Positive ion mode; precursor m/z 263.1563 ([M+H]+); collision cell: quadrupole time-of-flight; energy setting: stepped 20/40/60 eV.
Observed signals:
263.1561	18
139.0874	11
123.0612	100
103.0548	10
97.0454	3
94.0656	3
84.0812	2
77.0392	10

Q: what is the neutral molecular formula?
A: C15H19FN2O
Q: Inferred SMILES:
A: Cc1cc(CN2CCCC23CCNC3=O)ccc1F
Q: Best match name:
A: 1-[(4-fluoro-3-methylphenyl)methyl]-1,7-diazaspiro[4.4]nonan-6-one
